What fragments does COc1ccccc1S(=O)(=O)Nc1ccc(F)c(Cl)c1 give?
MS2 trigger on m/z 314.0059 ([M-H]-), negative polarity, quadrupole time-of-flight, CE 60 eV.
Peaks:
strong (>30%): 178.030 179.039 198.036 233.007 [C12H6FO2S-] 234.012
medium (5-30%): 77.040 [C6H5-] 108.022 142.994 144.003 [C6H4ClFN-] 150.036 170.042 206.018 218.019 233.002 297.975 [C12H6ClFNO3S-]
weak (<5%): 170.039
Ion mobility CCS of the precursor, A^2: 162.9
